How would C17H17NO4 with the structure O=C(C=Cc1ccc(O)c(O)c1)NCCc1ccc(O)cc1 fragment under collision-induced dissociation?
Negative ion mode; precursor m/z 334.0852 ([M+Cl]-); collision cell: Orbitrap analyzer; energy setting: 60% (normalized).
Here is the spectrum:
(135.0444, 100) [C8H7O2-], (148.0522, 19), (178.0501, 19) [C9H8NO3-], (298.1076, 12) [C17H16NO4-], (136.0761, 9) [C8H10NO-], (161.0235, 8) [C9H5O3-], (190.0500, 6) [C10H8NO3-], (107.0496, 5) [C7H7O-]
